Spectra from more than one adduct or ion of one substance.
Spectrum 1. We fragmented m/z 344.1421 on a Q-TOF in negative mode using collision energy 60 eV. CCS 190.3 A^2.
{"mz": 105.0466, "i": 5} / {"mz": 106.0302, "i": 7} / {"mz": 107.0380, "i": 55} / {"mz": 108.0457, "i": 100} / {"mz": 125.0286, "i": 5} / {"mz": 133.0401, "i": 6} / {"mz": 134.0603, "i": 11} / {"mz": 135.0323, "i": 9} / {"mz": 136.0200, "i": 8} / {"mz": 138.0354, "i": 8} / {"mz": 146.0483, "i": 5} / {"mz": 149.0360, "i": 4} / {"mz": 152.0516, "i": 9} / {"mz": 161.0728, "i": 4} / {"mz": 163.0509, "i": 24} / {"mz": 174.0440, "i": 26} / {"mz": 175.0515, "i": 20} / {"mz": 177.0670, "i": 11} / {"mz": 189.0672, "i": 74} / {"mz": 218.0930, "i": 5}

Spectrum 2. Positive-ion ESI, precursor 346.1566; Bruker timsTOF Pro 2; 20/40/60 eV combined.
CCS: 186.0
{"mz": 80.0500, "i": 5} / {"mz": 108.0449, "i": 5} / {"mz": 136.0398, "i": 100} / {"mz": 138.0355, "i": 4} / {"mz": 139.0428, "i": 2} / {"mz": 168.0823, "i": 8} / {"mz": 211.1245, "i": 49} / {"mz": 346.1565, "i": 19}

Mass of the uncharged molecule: 345.1494 from 344.1421 as [M-H]-; 345.1493 from 346.1566 as [M+H]+.
formula: C18H20FN3O3
fragments: from the [M+H]+ precursor, 211.1245 C11H16FN2O+; 168.0823 C9H11FNO+; 136.0398 C7H6NO2+; 108.0449 C6H6NO+; 80.0500 C5H6N+
smiles: COc1cc(F)ccc1N1CCN(C(=O)c2c[nH]c(=O)cc2C)CC1
name: 5-[4-(4-fluoro-2-methoxyphenyl)piperazine-1-carbonyl]-4-methyl-1,2-dihydropyridin-2-one
